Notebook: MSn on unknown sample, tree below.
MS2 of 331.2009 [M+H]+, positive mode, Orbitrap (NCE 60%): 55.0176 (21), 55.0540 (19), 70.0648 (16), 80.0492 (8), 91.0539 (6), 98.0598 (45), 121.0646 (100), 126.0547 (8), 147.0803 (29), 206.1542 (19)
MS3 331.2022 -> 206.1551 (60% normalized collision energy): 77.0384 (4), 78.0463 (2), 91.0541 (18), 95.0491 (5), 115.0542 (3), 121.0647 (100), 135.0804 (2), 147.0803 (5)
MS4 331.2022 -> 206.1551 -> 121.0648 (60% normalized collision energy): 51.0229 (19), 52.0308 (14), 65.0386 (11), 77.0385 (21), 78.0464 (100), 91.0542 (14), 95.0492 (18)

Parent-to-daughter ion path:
C19H27N2O3+ -(C6H7NO2)-> C13H20NO+ -(C5H11N)-> C8H9O+
Formula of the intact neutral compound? C19H26N2O3. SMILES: COc1ccc(CC2CCCN(C(=O)C3CCNC(=O)C3)C2)cc1.
